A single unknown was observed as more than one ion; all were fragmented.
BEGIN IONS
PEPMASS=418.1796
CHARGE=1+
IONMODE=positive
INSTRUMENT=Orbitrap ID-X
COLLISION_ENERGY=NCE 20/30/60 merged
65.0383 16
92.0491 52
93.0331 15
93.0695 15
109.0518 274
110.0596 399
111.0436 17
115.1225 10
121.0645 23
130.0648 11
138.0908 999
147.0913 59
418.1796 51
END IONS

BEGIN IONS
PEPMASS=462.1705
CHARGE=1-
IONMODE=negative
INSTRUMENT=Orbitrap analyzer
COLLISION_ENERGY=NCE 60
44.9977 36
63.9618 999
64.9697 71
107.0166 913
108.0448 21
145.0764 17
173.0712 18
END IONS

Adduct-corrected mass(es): 417.1723 from 418.1796 as [M+H]+, 417.1723 from 462.1705 as [M+HCOO]-.
FORMULA: C21H27N3O4S
FRAGMENTS: from the [M+HCOO]- precursor, 107.0166 C3H7O2S-, 64.9697 HO2S-, 63.9618 O2S-
SMILES: c1(OCC)ccccc1NC(=O)Nc1ccc2c(c1)CCCN2S(=O)(=O)CCC
